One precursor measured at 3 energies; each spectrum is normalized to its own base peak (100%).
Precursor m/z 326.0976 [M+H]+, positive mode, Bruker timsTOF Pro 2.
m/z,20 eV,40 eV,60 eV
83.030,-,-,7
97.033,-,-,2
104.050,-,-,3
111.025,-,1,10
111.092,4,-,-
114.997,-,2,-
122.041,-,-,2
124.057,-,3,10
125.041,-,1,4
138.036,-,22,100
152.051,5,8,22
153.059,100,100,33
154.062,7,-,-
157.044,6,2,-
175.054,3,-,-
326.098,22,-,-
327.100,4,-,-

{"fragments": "152.051 C8H7FNO+, 138.036 C7H5FNO+, 111.025 C6H4FO+", "formula": "C14H16FN3O3S", "smiles": "CC(C)n1cnc(S(=O)(=O)N2CCOc3cc(F)ccc32)c1", "name": "7-fluoro-4-{[1-(propan-2-yl)-1H-imidazol-4-yl]sulfonyl}-3,4-dihydro-2H-1,4-benzoxazine"}
